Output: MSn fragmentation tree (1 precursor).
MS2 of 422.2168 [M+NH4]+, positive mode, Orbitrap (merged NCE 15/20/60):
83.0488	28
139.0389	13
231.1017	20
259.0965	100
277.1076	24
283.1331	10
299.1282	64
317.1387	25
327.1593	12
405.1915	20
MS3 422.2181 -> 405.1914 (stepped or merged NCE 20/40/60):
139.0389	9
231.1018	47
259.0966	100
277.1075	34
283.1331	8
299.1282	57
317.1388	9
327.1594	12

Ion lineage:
C22H32NO7+ -(H3N)-> C22H29O7+
Question: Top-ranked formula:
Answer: C22H28O7
Question: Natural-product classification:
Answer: Polyketides > Linear polyketides > Linear polyenes
Question: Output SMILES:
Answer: COc1cc(=O)oc(C=CC=CC=CC2OC3OC(C)C(C)(O)C3(C)C2O)c1C
Question: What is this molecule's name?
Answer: Asteltoxin C
